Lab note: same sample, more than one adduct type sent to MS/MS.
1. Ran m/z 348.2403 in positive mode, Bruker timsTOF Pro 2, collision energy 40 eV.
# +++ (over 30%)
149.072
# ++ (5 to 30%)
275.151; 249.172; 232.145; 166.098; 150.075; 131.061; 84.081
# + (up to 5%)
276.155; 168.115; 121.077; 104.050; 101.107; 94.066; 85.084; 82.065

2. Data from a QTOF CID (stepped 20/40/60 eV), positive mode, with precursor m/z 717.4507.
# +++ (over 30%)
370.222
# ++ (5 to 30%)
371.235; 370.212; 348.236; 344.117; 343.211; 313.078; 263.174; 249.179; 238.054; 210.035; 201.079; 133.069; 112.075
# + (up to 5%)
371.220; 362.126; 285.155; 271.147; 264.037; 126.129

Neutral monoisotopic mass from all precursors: 347.2330 from 348.2403 as [M+H]+, 347.2307 from 717.4507 as [2M+Na]+.
Provide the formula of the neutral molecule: C18H29N5O2. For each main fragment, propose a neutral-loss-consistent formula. from the [2M+Na]+ precursor, 370.222 C18H29N5NaO2+, 112.075 C6H10NO+. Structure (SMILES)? CC(C)c1ncncc1C(=O)NC1CCN(C(=O)NC(C)(C)C)CC1.
